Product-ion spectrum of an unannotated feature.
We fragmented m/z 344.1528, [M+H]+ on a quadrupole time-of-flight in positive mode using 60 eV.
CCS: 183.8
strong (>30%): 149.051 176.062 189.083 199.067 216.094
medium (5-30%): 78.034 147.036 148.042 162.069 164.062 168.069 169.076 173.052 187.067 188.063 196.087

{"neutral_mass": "343.1445", "precursor_ion": "C17H19FN5O2+", "fragments": "216.094 C12H11FN3+, 199.067 C12H8FN2+, 196.087 C12H10N3+, 176.062 C9H7FN3+, 173.052 C10H6FN2+, 164.062 C8H7FN3+, 149.051 C8H6FN2+, 147.036 C8H4FN2+", "formula": "C17H18FN5O2", "rdbe": "11", "groups": "alcohol, aniline nitrogen, benzene ring, pyrrolidine, pyrazole, pyrimidine, aryl fluoride", "smiles": "CCn1cc(OC2CN(c3ncnc4cccc(F)c34)CC2O)cn1"}
